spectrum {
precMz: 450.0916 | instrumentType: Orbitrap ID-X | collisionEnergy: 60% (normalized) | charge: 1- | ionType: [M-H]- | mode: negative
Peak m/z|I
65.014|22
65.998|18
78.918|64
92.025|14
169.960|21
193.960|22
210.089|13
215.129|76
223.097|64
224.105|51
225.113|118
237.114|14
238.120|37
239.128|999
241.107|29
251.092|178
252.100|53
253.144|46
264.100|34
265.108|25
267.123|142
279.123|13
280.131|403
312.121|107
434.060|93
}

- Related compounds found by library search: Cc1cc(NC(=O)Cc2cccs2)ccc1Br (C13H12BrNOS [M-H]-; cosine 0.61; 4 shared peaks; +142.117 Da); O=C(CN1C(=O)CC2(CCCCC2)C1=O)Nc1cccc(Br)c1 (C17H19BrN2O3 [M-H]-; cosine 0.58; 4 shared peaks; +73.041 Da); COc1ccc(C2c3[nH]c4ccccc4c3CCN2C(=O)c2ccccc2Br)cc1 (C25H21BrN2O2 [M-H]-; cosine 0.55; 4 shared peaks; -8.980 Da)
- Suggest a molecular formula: C22H22BrN5O
- SMILES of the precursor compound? CC(C)(C)c1ccc(-c2nc3nc(CNc4ccc(Br)cc4)cc(=O)n3[nH]2)cc1
- What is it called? 5-{[(4-BROMOPHENYL)AMINO]METHYL}-2-(4-TERT-BUTYLPHENYL)-4H,7H-[1,2,4]TRIAZOLO[1,5-A]PYRIMIDIN-7-ONE
